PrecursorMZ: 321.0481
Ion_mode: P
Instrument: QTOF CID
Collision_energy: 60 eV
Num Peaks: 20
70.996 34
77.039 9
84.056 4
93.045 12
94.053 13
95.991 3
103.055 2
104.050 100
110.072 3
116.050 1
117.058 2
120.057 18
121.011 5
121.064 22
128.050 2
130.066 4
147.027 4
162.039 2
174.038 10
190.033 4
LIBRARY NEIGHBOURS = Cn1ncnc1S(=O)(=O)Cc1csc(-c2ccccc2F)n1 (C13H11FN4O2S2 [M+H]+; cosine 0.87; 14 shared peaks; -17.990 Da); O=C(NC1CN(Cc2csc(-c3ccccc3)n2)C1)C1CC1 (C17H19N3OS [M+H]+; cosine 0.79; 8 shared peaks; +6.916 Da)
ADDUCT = [M+H]+
NEUTRAL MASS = 320.0402
FORMULA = C13H12N4O2S2
SMILES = Cn1cnnc1S(=O)(=O)Cc1csc(-c2ccccc2)n1
